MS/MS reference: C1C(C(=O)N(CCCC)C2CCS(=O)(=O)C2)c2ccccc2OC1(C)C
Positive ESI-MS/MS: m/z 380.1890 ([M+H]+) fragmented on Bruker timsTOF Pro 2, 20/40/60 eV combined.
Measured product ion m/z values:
107.050	13	C7H7O+
112.113	7	C7H14N+
119.050	9	C8H7O+
133.029	21	C8H5O2+
146.073	7	C10H10O+
161.097	100	C11H13O+
192.106	25	C8H18NO2S+
380.190	65	C20H30NO4S+
Collision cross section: 191.5
